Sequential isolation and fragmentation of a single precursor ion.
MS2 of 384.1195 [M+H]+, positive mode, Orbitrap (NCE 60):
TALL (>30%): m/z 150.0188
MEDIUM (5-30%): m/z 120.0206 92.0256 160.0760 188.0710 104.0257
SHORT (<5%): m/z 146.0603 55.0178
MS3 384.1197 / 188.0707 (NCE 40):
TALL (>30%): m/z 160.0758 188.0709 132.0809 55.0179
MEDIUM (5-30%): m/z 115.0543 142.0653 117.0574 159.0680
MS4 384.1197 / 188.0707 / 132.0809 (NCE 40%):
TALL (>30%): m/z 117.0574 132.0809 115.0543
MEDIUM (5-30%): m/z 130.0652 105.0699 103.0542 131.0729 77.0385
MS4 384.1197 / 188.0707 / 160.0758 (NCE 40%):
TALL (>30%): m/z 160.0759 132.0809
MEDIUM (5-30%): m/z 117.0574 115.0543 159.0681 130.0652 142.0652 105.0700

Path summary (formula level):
C19H18N3O6+, minus C8H8N2O4 gives C11H10NO2+, minus C2O2 gives C9H10N+
C19H18N3O6+, minus C8H8N2O4 gives C11H10NO2+, minus CO gives C10H10NO+
{"formula": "C19H17N3O6", "name": "2-[[1-(4-nitrobenzoyl)pyrrolidine-2-carbonyl]amino]benzoic acid", "smiles": "O=C(O)c1ccccc1NC(=O)C1CCCN1C(=O)c1ccc([N+](=O)[O-])cc1"}
